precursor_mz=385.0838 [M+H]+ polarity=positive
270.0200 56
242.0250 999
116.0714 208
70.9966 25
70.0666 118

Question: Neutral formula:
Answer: C17H15F3N2O3S
Question: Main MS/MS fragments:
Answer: 270.0200 C12H7F3NOS+, 116.0714 C5H10NO2+, 70.0666 C4H8N+
Question: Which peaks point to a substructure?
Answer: 70.0666 = pyrrolinium (proline/pyrrolidine immonium)
Question: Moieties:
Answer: carboxylic acid, amide, benzene ring, pyrrolidine, thiazole, trifluoromethyl
Question: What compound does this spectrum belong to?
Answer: 1-(2-{2-[3-(trifluoromethyl)phenyl]-1,3-thiazol-4-yl}acetyl)pyrrolidine-2-carboxylic acid
Question: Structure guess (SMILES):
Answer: O=C(O)C1CCCN1C(=O)Cc1csc(-c2cccc(C(F)(F)F)c2)n1
Question: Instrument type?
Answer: Bruker timsTOF Pro 2
Question: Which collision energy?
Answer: 40 eV
Question: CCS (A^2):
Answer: 185.9
